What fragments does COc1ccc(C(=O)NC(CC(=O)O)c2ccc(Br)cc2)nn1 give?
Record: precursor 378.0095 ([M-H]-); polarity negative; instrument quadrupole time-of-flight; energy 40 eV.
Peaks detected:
77.0144 8;
78.9189 23;
152.0472 100;
180.9658 6;
224.9584 10
